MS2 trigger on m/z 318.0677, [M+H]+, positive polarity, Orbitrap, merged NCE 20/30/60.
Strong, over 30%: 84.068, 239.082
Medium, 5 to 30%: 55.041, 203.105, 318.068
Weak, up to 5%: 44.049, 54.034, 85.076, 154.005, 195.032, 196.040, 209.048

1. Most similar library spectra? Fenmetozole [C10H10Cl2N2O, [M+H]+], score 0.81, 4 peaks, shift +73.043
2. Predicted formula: C12H16ClN3O3S
3. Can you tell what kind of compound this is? Benzene and substituted derivatives / Sulfanilides
4. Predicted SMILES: Cc1c(OCC2=NCCN2)ccc(Cl)c1NS(C)(=O)=O
5. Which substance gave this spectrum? Dabuzalgron
